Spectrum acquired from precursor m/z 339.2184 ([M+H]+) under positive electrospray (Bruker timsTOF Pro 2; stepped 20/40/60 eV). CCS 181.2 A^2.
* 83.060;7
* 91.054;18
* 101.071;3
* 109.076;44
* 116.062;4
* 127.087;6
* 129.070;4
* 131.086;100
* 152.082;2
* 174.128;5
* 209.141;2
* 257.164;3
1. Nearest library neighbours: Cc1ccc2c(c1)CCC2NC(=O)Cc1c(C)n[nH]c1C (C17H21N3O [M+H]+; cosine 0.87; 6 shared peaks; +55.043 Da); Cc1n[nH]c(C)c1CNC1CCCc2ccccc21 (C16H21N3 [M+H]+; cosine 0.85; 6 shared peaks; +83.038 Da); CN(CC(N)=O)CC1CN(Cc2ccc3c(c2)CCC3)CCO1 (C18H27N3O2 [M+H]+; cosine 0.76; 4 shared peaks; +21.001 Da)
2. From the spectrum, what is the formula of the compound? C20H26N4O
3. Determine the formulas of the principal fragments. 174.128 C12H16N+; 131.086 C10H11+; 129.070 C10H9+; 127.087 C6H11N2O+; 116.062 C9H8+; 109.076 C6H9N2+; 91.054 C7H7+; 83.060 C4H7N2+
4. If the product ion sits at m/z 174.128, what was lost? C8H11N3O
5. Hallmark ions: 91.054 = benzyl/tropylium
6. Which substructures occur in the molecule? urea; benzene ring; pyrazole
7. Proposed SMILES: CC(NC(=O)N(C1CC1)C1CCCc2ccccc21)c1cnn(C)c1
8. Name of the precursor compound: 1-cyclopropyl-3-[1-(1-methyl-1H-pyrazol-4-yl)ethyl]-1-(1,2,3,4-tetrahydronaphthalen-1-yl)urea
